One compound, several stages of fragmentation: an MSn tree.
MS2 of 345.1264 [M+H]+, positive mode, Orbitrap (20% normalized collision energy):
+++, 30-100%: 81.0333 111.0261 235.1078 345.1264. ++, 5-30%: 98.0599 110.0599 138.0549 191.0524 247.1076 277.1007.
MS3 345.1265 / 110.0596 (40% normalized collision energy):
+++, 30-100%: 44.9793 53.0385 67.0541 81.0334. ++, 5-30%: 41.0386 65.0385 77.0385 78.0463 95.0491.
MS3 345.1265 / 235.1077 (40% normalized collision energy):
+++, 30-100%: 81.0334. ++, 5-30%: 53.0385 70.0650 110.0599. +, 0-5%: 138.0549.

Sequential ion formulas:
C18H21N2O3S+, minus C12H13NO2S gives C6H8NO+
C18H21N2O3S+, minus C6H6S gives C12H15N2O3+
Give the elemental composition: C18H20N2O3S
In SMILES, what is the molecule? Cc1noc(C)c1CC(=O)N(CCc1cccs1)Cc1ccoc1
